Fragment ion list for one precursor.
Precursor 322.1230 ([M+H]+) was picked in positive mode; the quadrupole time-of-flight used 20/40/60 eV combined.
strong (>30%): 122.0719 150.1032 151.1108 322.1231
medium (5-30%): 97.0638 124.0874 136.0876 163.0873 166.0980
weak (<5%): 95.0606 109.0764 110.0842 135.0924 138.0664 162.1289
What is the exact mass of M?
321.1147
Formula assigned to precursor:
C15H20N3O3S+
Write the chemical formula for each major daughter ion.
150.1032 C8H12N3+; 136.0876 C7H10N3+; 135.0924 C8H11N2+; 124.0874 C6H10N3+; 122.0719 C6H8N3+
m/z 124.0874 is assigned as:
C6H10N3+
Q: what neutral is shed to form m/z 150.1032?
C7H8O3S
Chemical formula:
C15H19N3O3S
Count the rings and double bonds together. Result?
8
Substructures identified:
methoxy; benzene ring
Identify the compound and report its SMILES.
COc1cccc(S(=O)(=O)Cc2nnc(C3CCC3)n2C)c1
